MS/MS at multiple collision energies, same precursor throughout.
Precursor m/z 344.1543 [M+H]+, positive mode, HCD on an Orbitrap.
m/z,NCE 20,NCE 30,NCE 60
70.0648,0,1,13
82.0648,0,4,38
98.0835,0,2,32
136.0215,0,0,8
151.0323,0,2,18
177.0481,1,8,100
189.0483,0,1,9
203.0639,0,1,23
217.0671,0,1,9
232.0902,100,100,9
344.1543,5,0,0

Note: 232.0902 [C12H14N3S+] is the top peak at low CE, replaced by 177.0481 [C9H9N2S+] once the energy is high.
{"fragments": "232.0902 C12H14N3S+, 203.0639 C11H11N2S+, 177.0481 C9H9N2S+, 151.0323 C7H7N2S+, 98.0835 C5H10N2+, 82.0648 C5H8N+, 70.0648 C4H8N+", "formula": "C17H21N5OS", "smiles": "CC(C)c1noc(CN2CCN(c3nsc4ccccc34)CC2)n1", "name": "3-(4-{[3-(propan-2-yl)-1,2,4-oxadiazol-5-yl]methyl}piperazin-1-yl)-1,2-benzothiazole"}
